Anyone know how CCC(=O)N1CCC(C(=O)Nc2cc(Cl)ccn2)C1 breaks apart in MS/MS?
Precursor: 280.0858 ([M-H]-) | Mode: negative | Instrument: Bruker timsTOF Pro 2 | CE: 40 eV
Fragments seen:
S, > 30 %:
127.007 [C5H4ClN2-]
M, 5–30 %:
91.031 [C5H3N2-]; 112.077 [C6H10NO-]; 224.059 [C10H11ClN3O-]
W, ≤ 5 %:
72.045 [C3H6NO-]
Collision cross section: 169.6
